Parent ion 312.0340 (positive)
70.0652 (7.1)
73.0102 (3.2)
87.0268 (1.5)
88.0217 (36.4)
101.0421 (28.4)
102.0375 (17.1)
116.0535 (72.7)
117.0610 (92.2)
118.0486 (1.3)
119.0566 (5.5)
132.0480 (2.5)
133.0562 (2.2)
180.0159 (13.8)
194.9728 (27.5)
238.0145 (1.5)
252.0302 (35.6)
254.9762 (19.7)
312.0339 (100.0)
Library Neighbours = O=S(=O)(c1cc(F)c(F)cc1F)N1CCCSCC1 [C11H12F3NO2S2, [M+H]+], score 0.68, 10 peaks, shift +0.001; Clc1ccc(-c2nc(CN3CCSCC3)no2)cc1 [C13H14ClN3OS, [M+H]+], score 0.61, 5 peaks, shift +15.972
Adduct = [M+H]+
Formula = C11H12F3NO2S2
Fragments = 254.9762 C8H6F3O2S2+, 252.0302 C9H9F3NO2S+, 180.0159 C5H10NO2S2+, 117.0610 C5H11NS+, 116.0535 C5H10NS+, 102.0375 C4H8NS+, 101.0421 C5H9S+, 88.0217 C3H6NS+
Smiles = CC1CN(S(=O)(=O)c2cc(F)c(F)cc2F)CCS1
Instrument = Bruker timsTOF Pro 2
Collision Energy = 20 eV
Ccs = 157.1
